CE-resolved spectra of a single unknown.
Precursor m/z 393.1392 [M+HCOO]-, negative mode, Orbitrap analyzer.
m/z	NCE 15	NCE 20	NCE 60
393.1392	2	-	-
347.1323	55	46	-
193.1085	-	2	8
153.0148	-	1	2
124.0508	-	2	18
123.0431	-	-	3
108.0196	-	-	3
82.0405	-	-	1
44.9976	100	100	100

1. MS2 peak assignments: 347.1323 C17H17F2N4O2-, 124.0508 C5H6N3O-
2. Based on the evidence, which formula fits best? C17H18F2N4O2
3. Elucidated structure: CC(=O)Nc1cnn(C2CCN(C(=O)Cc3ccc(F)cc3F)C2)c1
